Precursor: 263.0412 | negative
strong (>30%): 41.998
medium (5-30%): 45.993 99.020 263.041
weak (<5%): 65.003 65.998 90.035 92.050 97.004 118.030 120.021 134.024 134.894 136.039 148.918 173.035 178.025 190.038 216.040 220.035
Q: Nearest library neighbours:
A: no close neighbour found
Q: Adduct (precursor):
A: [M-H]-
Q: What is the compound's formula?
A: C10H8N4O5
Q: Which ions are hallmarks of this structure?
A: 41.998 = cyanate
Q: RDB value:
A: 9
Q: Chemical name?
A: Furagin
Q: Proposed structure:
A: O=C1CN(N=CC=Cc2ccc([N+](=O)[O-])o2)C(=O)N1
Q: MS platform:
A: Orbitrap ID-X, MSn scans merged into one pseudo-MS2
Q: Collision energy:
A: stepped or merged NCE 20/30/40/60
